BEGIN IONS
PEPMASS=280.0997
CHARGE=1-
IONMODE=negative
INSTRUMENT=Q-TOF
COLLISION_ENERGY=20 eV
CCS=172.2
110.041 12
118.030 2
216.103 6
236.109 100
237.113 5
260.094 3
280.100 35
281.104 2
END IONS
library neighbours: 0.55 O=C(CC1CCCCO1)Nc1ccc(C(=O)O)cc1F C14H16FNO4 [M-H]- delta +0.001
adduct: [M-H]-
candidate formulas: C14H16FNO4 (+2.3 ppm), C15H12FN5 (-2.5 ppm), C9H20ClN5OS (-2.6 ppm), C12H21F2NS2 (-4.9 ppm), C12H16ClN5O (+9.4 ppm); 25 CHNOPSFCl formulas within 10 ppm
formula: C14H16FNO4
fragments: 236.109 C13H15FNO2-; 216.103 C13H14NO2-; 110.041 C6H5FN-
smiles: CC1CC(C)C(C(=O)Nc2cc(C(=O)O)ccc2F)O1
